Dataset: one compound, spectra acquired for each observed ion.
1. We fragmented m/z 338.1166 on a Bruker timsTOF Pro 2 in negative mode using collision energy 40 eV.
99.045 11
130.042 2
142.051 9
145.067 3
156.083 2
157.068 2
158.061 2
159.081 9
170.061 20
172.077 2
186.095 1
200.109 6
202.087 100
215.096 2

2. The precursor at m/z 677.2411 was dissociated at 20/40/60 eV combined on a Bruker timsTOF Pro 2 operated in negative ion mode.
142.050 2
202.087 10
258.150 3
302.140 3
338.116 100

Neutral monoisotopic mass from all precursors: 339.1239 from 338.1166 as [M-H]-; 339.1242 from 677.2411 as [2M-H]-.
- What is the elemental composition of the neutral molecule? C17H22ClNO4
- Annotated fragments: from the [2M-H]- precursor, 338.116 C17H21ClNO4-; 202.087 C12H12NO2-
- Annotation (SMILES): CCCC(NC(=O)C1(c2ccccc2Cl)CCOCC1)C(=O)O
- Identified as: 2-{[4-(2-chlorophenyl)oxan-4-yl]formamido}pentanoic acid
